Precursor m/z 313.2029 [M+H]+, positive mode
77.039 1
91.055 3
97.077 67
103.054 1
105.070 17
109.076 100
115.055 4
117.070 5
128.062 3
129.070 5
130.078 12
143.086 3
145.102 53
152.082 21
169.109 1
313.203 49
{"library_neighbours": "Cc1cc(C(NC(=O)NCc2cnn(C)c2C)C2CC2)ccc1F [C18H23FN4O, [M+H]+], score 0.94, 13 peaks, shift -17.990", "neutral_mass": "312.1950", "formula": "C18H24N4O", "precursor_ion": "C18H25N4O+", "fragments": "145.102 C11H13+; 109.076 C6H9N2+; 97.077 C5H9N2+", "diagnostic_ions": "91.055 = benzyl/tropylium", "smiles": "Cc1ccc2c(c1)C(NC(=O)NCc1cnn(C)c1C)C(C)C2", "instrument": "Bruker timsTOF Pro 2", "collision_energy": "20/40/60 eV combined", "ccs": "185.1"}
